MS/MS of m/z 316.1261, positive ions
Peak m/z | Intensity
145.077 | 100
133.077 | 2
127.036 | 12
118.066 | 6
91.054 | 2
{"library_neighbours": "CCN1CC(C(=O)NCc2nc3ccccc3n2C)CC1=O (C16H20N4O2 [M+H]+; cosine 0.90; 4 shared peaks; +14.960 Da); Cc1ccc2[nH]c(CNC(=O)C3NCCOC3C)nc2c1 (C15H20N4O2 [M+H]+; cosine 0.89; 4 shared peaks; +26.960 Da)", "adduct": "[M+H]+", "formula": "C17H15F2N3O", "rdbe": "11", "groups": "amide, benzene ring, imidazole, aryl fluoride", "smiles": "C(C(=O)NCc1nc2cc(C)ccc2[nH]1)c1c(F)cccc1F", "instrument": "Bruker timsTOF Pro 2", "collision_energy": "40 eV", "ccs": "174.4"}
